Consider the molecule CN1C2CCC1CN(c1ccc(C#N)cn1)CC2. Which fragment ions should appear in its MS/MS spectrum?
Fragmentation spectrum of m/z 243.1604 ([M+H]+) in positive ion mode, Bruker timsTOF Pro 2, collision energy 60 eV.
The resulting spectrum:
SMALL PEAKS (up to 5%) at m/z 169.063 170.071.
MID-SIZE PEAKS (5 to 30%) at m/z 70.066 76.019 77.039 79.055 80.050 82.066 92.038 94.065 96.081 98.097 105.045 131.061 132.056 156.056 158.071 196.088.
BIG PEAKS (over 30%) at m/z 103.029.
CCS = 157.1
